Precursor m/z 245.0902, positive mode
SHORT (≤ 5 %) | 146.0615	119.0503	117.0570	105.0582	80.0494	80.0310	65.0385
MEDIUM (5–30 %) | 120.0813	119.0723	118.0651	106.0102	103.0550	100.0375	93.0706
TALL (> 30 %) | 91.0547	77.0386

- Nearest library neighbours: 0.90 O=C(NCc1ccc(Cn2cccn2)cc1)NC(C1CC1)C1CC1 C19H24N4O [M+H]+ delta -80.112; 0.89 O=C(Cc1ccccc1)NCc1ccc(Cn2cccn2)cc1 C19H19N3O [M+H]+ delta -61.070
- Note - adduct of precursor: [M+H-CH3OH]+
- Which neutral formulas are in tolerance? C12H15F3N2O2 (+2.1 ppm), C11H20ClF3O2 (-4.5 ppm), C10H20N4OS2 (+4.7 ppm), C12H18F2N2OS (-6.0 ppm), C9H16N4O6 (+7.8 ppm); 20 CHNOPSFCl formulas within 10 ppm
- Elemental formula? C12H15F3N2O2
- Output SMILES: COCc1ccc(CNC(=O)NCC(F)(F)F)cc1
- Which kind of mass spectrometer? Bruker timsTOF Pro 2
- Collision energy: 40 eV
- Collision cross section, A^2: 149.1
